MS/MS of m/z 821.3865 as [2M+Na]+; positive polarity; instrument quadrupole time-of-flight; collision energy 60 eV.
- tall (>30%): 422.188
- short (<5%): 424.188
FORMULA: C22H29N3O2S
